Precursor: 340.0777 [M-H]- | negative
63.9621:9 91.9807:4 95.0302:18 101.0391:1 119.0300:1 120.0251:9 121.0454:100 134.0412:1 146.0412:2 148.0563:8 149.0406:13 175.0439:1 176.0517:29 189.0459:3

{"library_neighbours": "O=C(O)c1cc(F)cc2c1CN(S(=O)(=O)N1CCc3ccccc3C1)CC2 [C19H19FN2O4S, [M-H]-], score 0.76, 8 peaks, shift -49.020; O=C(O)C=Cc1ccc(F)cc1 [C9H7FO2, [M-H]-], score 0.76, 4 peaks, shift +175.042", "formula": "C14H16FN3O4S", "fragments": "176.0517 C10H7FNO-; 95.0302 C6H4F-; 63.9621 O2S-", "rdbe": "8", "smiles": "N(C)(C)C(=O)CNS(=O)(=O)Cc1cc(-c2ccc(F)cc2)no1", "instrument": "Bruker timsTOF Pro 2", "collision_energy": "40 eV", "ccs": "179.2"}
